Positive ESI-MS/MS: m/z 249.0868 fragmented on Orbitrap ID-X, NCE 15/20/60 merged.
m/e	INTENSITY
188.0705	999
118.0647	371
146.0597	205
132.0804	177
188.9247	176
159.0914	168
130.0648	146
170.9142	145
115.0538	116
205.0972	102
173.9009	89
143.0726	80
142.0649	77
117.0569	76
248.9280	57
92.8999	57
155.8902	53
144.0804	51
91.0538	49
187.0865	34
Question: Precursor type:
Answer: [M+H]+
Question: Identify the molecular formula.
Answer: C12H12N2O4
Question: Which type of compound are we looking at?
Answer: Organoheterocyclic compounds > Azolidines > Imidazolidines
Question: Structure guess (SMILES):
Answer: O=C(O)CCC1(c2ccccc2)NC(=O)NC1=O
